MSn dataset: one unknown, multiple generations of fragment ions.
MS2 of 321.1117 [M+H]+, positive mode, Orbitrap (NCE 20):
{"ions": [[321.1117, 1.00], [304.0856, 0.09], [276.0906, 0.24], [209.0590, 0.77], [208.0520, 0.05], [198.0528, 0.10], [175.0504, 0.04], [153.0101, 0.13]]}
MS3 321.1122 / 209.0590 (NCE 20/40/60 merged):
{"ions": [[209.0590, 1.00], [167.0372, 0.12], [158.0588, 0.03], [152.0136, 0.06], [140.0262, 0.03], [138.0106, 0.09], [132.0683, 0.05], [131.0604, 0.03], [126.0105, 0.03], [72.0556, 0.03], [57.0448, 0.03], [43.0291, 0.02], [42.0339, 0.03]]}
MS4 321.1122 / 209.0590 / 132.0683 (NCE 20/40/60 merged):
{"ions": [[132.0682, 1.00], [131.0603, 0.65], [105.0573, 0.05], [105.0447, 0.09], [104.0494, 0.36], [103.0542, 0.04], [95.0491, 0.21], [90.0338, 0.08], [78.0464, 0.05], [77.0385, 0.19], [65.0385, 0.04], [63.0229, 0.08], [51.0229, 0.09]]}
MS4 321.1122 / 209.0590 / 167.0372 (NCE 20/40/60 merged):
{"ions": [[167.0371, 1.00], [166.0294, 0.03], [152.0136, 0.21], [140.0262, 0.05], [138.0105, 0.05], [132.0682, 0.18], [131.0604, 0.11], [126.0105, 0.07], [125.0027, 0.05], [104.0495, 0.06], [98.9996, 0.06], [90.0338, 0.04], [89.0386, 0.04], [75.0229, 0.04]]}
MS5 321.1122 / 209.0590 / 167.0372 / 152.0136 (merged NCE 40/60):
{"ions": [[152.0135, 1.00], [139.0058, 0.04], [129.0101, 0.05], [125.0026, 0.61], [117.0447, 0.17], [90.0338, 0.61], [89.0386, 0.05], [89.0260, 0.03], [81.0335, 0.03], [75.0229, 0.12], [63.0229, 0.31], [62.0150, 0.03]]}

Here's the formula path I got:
C15H18ClN4O2+, minus C6H8O2 gives C9H10ClN4+, minus CH2N2 gives C8H8ClN2+, minus CH3 gives C7H5ClN2+
Which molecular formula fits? C15H17ClN4O2
Substance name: N-[3-(2-chlorophenyl)-1-methyl-1H-1,2,4-triazol-5-yl]oxane-4-carboxamide
Please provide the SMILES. Cn1nc(-c2ccccc2Cl)nc1NC(=O)C1CCOCC1
